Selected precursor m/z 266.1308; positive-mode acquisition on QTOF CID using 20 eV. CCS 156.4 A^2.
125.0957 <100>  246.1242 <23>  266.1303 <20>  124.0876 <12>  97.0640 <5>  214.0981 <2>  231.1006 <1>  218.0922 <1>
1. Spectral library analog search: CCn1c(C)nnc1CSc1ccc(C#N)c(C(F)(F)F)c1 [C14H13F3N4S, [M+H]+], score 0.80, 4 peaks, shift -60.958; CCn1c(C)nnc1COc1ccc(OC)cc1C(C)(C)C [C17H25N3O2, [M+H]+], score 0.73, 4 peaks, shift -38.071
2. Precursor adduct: [M+H]+
3. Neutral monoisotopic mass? 265.1227
4. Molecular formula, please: C13H16FN3O2
5. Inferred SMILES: CCn1c(C)nnc1COc1c(F)cccc1OC
